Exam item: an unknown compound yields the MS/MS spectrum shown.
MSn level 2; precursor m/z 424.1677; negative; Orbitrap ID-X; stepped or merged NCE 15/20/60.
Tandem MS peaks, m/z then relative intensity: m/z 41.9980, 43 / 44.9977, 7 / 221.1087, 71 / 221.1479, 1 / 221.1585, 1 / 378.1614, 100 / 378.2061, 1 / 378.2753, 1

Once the [M+HCOO]- adduct is accounted for, M = 424.1677 - 44.9982 = 379.1695 Da.
Got 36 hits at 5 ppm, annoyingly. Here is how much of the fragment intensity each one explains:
C22H22FN3O2 -0.3 ppm, 99%
C12H20F3N9O2 +0.8 ppm, 99%
C17H23ClFN7 +2.0 ppm, 99%
C15H22FN9S -2.1 ppm, 99%
C9H21F4N9O3 -2.2 ppm, 99%
Tied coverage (C22H22FN3O2 / C12H20F3N9O2). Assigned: C22H22FN3O2 | -0.3 ppm | RDBE 13
Taking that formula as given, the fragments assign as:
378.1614 C22H21FN3O2-, loss of formic acid from the adduct (CH2O2)
41.9980 CNO-, loss of C22H23FN2O3; cyanate
Our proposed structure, O=C(NCc1c[nH]c(=O)c2ccccc12)N1CCCCC1c1ccc(F)cc1, matches the formula C22H22FN3O2.
